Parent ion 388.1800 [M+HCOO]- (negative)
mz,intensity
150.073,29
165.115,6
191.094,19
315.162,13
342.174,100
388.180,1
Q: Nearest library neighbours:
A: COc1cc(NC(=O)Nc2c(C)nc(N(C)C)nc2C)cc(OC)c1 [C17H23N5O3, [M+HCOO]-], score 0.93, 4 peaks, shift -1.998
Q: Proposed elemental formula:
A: C18H22FN5O
Q: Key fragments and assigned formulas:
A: 342.174 C18H21FN5O-, 191.094 C9H11N4O-, 150.073 C9H9FN-
Q: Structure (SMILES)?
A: CCc1nc2n(n1)CC(NC(=O)NC1CC1c1cccc(F)c1)CC2
Q: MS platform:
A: Bruker timsTOF Pro 2
Q: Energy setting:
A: 20 eV
Q: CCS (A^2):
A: 204.2
